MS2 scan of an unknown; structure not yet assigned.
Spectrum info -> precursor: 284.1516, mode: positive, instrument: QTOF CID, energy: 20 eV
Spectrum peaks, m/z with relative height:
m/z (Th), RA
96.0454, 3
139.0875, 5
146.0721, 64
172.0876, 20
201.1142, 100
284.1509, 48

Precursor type [M+H]+; M(neutral) = 284.1516 - 1.0073 = 283.1443 Da.
18 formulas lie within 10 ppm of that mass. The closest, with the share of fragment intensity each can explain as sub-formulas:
C12H18FN5O2 -0.5 ppm, 100%
C13H22N3O2P -2.3 ppm, 90%
C15H17N5O +3.6 ppm, 100%
C10H23FN3O3P -6.3 ppm, 90%
Fragment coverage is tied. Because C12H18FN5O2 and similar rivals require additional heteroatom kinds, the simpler C15H17N5O is chosen (+3.6 ppm; RDBE 10).
Fragment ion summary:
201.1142 C11H13N4+, loss of C4H5NO
172.0876 C10H10N3+, loss of C5H8N2O
146.0721 C8H8N3+, loss of C7H10N2O
139.0875 C7H11N2O+, loss of C8H7N3
96.0454 C5H6NO+, loss of C10H12N4
Verdict: Cc1cc(CN2CCN(c3ccc(C#N)cn3)CC2)on1 (formula C15H17N5O).
